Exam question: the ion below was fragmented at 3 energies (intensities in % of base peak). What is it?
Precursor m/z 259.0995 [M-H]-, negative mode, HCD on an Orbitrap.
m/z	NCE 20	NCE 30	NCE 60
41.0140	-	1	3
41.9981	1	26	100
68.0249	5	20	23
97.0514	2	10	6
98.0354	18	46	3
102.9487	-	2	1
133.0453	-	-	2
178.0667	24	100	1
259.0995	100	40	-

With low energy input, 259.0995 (C13H12FN4O-) is the prominent product ion; with high energy input, 41.9981 (CNO-) is.
fragments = 68.0249 C2H2N3-; 41.9981 CNO-
formula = C13H13FN4O
smiles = O=C(NCc1ncn[nH]1)C1CC1c1ccc(F)cc1
